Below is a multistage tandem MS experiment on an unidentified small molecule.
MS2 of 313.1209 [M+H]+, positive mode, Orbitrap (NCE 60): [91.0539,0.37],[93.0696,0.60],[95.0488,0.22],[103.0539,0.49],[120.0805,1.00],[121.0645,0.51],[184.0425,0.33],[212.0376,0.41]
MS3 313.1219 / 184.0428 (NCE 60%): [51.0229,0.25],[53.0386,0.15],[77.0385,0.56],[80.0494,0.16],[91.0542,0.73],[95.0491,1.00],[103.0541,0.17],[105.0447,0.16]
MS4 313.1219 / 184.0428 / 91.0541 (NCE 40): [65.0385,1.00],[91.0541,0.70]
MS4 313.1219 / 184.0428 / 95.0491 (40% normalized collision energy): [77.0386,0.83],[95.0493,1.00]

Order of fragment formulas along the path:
C14H21N2O4S+, minus C6H11NO2 gives C8H10NO2S+, minus C2H3NOS gives C6H7O+
FORMULA	C14H20N2O4S
SMILES	Cc1cc(S(N)(=O)=O)cc(C(=O)NCC2CCCO2)c1C
